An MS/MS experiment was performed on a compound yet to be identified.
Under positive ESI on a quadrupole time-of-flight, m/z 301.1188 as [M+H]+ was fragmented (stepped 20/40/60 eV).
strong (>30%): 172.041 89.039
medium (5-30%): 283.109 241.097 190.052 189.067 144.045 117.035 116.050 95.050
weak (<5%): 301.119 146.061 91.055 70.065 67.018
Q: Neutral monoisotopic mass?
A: 300.1110
Q: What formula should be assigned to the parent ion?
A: C16H17N2O4+
Q: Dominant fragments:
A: 283.109 C16H15N2O3+, 241.097 C14H13N2O2+, 189.067 C10H9N2O2+, 172.041 C10H6NO2+, 144.045 C9H6NO+, 116.050 C8H6N+, 95.050 C6H7O+, 89.039 C7H5+
Q: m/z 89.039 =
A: C7H5+
Q: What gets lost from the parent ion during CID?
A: H2O (water) to 283.109; C2H4O2 (acetic acid) to 241.097
Q: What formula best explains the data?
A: C16H16N2O4
Q: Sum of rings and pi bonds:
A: 10
Q: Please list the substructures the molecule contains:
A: carboxylic acid; amide; benzene ring
Q: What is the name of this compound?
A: 2-{1-[3-(1,3-oxazol-5-yl)benzamido]cyclobutyl}acetic acid
Q: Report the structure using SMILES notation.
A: N(C(=O)c1cccc(-c2cnco2)c1)C1(CC(=O)O)CCC1
